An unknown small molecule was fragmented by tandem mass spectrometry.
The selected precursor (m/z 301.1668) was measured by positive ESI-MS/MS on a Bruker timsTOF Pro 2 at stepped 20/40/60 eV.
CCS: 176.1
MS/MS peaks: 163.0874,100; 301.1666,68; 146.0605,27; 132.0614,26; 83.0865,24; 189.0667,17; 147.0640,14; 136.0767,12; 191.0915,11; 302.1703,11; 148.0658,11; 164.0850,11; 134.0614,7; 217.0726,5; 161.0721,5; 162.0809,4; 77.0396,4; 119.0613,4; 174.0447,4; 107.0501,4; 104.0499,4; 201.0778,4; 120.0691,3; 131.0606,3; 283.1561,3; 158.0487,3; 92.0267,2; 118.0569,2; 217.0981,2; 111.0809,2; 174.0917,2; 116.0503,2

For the [M+H]+ case the neutral comes to 301.1668 - 1.0073 = 300.1595 Da.
Mass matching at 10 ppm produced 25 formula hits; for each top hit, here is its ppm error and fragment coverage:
C9H20N10S +0.7 ppm, 78%
C16H20N4O2 +3.0 ppm, 81%
C11H21ClN8 +5.8 ppm, 77%
Anyone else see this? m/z 283.1561 fits C16H19N4O+ from C16H20N4O2 but nothing from C9H20N10S.
Consensus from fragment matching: C16H20N4O2 (+3.0 ppm error, RDBE 9).
Product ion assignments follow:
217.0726 C10H9N4O2+, loss of C6H12
201.0778 C10H9N4O+, loss of C6H12O
107.0501 C7H7O+, loss of C9H14N4O
83.0865 C6H11+, loss of C10H10N4O2
77.0396 C6H5+, loss of C10H16N4O2; phenyl
Fragment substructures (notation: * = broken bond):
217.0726 *C(=O)Nc1cn(-c2cccc(OC)c2)nn1
107.0501 *c1cccc(OC)c1
83.0865 *C(C)CC(=C)C
77.0396 *c1cccc(*)c1
The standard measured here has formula C16H20N4O2 and structure C=C(C)CC(C)C(=O)Nc1cn(-c2cccc(OC)c2)nn1.
Stereochemistry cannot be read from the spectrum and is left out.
